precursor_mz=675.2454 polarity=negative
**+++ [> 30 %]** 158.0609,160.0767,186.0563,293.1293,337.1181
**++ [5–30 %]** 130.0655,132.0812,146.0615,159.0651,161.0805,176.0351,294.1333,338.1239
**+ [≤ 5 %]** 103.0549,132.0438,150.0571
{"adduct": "[2M-H]-", "formula": "C19H18N2O4", "fragments": "337.1181 C19H17N2O4-, 160.0767 C10H10NO-, 158.0609 C10H8NO-", "groups": "carboxylic acid, amide, lactam, benzene ring", "smiles": "CN1C(=O)CC(C(=O)NCc2cccc(C(=O)O)c2)c2ccccc21", "instrument": "Bruker timsTOF Pro 2", "collision_energy": "60 eV", "ccs": "258.6"}
